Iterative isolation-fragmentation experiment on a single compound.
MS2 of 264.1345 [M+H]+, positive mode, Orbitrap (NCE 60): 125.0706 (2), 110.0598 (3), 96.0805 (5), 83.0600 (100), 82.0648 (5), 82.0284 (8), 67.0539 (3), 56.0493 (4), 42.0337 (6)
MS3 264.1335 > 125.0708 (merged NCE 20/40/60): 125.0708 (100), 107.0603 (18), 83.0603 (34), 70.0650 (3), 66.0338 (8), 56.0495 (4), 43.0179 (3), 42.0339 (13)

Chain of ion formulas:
C13H18N3O3+ -(C7H9NO2)-> C6H9N2O+
Formula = C13H17N3O3
Smiles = Cn1cncc1C1C(C(=O)O)CCC(=O)N1C1CC1
